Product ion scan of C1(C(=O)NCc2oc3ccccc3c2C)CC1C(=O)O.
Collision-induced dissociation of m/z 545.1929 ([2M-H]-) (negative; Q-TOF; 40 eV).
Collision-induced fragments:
dominant (> 30 %):
272.0924 [C15H14NO4-]
intermediate (5–30 %):
84.0448 [C4H6NO-] / 228.1022 [C14H14NO2-]
minor (≤ 5 %):
160.0768 [C10H10NO-]
CCS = 226.8
